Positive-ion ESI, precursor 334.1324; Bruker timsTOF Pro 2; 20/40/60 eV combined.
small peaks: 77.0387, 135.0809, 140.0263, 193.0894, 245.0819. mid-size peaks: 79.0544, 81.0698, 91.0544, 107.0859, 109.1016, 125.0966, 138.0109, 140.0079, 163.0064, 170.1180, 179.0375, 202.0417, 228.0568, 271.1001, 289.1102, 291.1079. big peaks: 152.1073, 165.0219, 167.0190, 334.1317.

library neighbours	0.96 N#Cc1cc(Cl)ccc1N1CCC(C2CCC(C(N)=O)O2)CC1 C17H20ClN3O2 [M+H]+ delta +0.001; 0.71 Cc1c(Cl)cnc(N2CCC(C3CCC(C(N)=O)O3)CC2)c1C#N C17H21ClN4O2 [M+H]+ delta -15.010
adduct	[M+H]+
candidate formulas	C17H20ClN3O2 (+2.2 ppm), C20H16FN3O (-7.9 ppm), C14H21ClF5N (-9.4 ppm); 59 CHNOPSFCl formulas within 10 ppm
formula	C17H20ClN3O2
precursor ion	C17H21ClN3O2+
fragments	289.1102 C16H18ClN2O+, 170.1180 C9H16NO2+, 165.0219 C8H6ClN2+, 152.1073 C9H14NO+, 138.0109 C7H5ClN+, 109.1016 C8H13+, 107.0859 C8H11+, 79.0544 C6H7+
rdbe	9
groups	amide, aniline nitrogen, nitrile, benzene ring, piperidine, aryl chloride
smiles	N#Cc1ccc(Cl)cc1N1CCC(C2CCC(C(N)=O)O2)CC1
